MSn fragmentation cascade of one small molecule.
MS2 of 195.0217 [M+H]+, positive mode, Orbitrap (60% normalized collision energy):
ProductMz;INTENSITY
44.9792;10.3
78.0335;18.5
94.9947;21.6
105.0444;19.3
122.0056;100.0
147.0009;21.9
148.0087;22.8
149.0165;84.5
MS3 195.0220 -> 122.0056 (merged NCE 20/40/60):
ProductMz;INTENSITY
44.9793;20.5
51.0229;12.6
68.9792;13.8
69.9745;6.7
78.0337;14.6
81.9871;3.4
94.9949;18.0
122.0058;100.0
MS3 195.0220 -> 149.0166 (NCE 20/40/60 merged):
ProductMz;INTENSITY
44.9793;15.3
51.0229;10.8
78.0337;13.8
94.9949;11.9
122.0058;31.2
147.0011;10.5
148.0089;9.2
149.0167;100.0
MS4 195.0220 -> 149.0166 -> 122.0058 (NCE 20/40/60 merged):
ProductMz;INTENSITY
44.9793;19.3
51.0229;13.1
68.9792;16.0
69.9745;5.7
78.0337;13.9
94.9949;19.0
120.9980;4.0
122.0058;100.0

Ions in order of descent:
C8H7N2O2S+ -(CH2O2)-> C7H5N2S+ -(CHN)-> C6H4NS+
Formula: C8H6N2O2S
Smiles: c1(C(=O)O)ncnc2c(C)csc12
